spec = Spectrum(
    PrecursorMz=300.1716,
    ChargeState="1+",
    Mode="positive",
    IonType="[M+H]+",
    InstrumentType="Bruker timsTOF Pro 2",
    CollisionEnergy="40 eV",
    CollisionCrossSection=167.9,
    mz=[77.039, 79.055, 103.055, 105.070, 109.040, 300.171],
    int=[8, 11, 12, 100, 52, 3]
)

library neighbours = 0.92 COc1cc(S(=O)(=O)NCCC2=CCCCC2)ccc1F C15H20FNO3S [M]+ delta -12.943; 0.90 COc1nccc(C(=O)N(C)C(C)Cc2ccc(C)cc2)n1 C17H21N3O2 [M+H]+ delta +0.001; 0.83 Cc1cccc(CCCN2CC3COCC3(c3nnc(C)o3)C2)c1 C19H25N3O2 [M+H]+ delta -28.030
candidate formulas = C12H24F3N3S (+0.1 ppm), C16H26ClNO2 (-3.0 ppm), C17H21N3O2 (+3.2 ppm), C14H25N3O2S (-8.1 ppm), C10H18FN9O (+8.3 ppm); 22 CHNOPSFCl formulas within 10 ppm
formula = C17H21N3O2
fragments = 109.040 C5H5N2O+, 105.070 C8H9+, 103.055 C8H7+, 79.055 C6H7+, 77.039 C6H5+
smiles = Cn1cc(C(=O)N(CCc2ccccc2)C2CCOC2)cn1
